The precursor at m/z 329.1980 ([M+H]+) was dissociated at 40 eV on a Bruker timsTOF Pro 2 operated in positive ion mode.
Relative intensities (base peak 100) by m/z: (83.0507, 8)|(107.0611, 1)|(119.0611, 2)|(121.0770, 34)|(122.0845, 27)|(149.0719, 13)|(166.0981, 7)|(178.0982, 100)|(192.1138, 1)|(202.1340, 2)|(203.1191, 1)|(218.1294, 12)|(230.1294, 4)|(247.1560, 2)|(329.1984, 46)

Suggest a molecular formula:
C18H24N4O2
Predicted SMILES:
CC1(C(=O)NC2C3CN(C(=O)C4CCCc5nccn54)CC32)CC1
